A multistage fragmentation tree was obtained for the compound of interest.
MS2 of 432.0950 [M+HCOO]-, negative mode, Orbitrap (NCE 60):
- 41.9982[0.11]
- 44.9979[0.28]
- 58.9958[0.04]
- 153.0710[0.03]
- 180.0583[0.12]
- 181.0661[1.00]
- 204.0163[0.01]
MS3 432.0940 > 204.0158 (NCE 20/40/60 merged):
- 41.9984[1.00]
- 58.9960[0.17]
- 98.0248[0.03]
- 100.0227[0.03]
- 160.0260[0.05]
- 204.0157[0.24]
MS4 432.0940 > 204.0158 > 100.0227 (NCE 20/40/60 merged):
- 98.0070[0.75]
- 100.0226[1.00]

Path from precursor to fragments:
C21H22NO5S2- -(C14H12O3)-> C7H10NO2S2- -(C3H4O2S)-> C4H6NS-
Assigned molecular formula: C20H21NO3S2. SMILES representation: O=C(NCC1(O)CSCCSC1)C1c2ccccc2Oc2ccccc21.
